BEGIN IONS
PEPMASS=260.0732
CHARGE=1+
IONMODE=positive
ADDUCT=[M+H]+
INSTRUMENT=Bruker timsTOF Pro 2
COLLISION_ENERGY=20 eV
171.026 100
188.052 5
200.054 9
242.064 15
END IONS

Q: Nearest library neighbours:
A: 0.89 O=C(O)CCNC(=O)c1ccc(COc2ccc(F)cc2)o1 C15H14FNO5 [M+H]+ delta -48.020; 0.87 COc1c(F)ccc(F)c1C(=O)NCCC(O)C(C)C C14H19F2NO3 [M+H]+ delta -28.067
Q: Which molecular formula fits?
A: C11H11F2NO4
Q: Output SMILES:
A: O=C(O)CCNC(=O)c1cccc(OC(F)F)c1
